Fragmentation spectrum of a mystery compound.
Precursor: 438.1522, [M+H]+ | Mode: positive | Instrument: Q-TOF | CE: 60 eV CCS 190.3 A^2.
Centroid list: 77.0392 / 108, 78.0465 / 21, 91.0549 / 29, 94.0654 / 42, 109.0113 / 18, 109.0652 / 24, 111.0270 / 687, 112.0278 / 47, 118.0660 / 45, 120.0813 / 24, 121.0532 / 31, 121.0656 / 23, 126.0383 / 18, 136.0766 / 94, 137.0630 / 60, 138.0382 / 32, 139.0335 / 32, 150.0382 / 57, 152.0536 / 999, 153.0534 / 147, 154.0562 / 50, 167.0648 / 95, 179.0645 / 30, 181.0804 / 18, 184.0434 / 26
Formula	C20H27N3O4S2
Name	N-({2-methoxy-5-[methyl(2-methyl-4,5,6,7-tetrahydro-1,3-benzothiazol-7-yl)sulfamoyl]phenyl}methyl)propanamide
Smiles	C1CCC(N(C)S(=O)(=O)c2ccc(OC)c(CNC(=O)CC)c2)c2sc(C)nc21
